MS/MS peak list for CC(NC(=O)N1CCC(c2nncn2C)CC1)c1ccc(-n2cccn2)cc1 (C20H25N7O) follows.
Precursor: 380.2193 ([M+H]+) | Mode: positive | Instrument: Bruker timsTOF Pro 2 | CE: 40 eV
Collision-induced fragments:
s, over 30% | 171.092 193.109
m, 5 to 30% | 130.065 144.081 150.103
w, up to 5% | 156.070
CCS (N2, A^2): 184.5
